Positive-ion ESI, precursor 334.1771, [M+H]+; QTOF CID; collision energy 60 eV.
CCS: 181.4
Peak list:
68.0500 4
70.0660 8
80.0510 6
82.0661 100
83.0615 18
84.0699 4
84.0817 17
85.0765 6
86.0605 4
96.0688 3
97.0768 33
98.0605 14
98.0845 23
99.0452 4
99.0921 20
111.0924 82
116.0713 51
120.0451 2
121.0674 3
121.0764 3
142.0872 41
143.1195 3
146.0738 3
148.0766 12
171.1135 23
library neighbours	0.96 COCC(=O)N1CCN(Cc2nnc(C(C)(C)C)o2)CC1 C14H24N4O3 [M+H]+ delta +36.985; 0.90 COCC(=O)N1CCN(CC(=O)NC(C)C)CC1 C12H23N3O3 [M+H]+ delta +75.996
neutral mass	333.1689
formula	C17H23N3O4
precursor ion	C17H24N3O4+
groups	amide, methoxy, tertiary amine, benzene ring, piperazine
smiles	COCC(=O)N1CCN(CC(=O)N2CCOc3ccccc32)CC1
